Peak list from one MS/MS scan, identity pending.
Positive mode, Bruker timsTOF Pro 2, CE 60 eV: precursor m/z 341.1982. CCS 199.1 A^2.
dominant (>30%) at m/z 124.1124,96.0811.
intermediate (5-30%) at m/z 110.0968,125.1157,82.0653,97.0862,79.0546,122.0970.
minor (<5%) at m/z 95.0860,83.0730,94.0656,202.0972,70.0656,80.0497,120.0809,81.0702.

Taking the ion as [M+H]+, the neutral mass is 341.1982 - 1.0073 = 340.1909 Da.
Of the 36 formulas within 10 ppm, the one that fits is C19H24N4O2 (+2.9 ppm, RDBE 10).
Annotated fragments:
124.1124 C8H14N+, loss of C11H11N3O2
110.0968 C7H12N+, loss of C12H13N3O2
96.0811 C6H10N+, loss of C13H15N3O2
82.0653 C5H8N+, loss of C14H17N3O2
79.0546 C6H7+, loss of C13H18N4O2
Substructure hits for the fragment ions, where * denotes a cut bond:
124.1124 *C12CCCN(CCC1)C2
79.0546 *c1cccc(*)c1
The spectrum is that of 3-(5-{1-azabicyclo[3.3.1]nonan-5-yl}-1,2,4-oxadiazol-3-yl)-N,N-dimethylbenzamide, C19H24N4O2, SMILES CN(C)C(=O)c1cccc(-c2noc(C34CCCN(CCC3)C4)n2)c1.
